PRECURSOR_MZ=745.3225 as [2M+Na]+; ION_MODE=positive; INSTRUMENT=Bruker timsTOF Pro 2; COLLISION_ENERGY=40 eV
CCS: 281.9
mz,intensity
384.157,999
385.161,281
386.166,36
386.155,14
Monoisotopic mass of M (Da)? 361.1678
Write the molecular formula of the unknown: C23H23NO3
